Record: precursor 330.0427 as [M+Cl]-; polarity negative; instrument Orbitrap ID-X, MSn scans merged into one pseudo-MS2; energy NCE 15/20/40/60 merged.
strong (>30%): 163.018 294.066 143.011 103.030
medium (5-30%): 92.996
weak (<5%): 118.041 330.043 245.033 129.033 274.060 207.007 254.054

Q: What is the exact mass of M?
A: 295.0733
Q: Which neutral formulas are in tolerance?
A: C8H17ClF3N3OS (0.0 ppm), C14H9F4N3 (+0.1 ppm), C11H16ClF2N3S (+3.9 ppm); 20 CHNOPSFCl formulas within 5 ppm
Q: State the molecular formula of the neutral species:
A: C14H9F4N3
Q: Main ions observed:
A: 294.066 C14H8F4N3-, 163.018 C7H3F4-, 143.011 C7H2F3-, 103.030 C6H3N2-
Q: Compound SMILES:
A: N#Cc1ccc(NCc2cc(F)cc(C(F)(F)F)c2)cn1
